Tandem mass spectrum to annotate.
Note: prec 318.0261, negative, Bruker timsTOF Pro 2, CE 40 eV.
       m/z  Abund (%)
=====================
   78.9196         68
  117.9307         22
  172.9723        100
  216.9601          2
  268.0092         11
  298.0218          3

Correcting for [M-H]-, the parent compound comes out at 318.0261 + 1.0073 = 319.0334 Da.
Allowing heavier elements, C11H15BrFN3O2 fits at +0.7 ppm (RDBE 5).
Diagnostic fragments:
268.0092 C10H11BrN3O-, loss of CH3FO
172.9723 C5H6BrN2-, loss of C6H8FNO2
78.9196 Br-, loss of C11H14FN3O2; bromide
We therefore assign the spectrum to CCc1n[nH]c(C(=O)N2CC(F)CC2CO)c1Br, a compound of formula C11H15BrFN3O2.
Configuration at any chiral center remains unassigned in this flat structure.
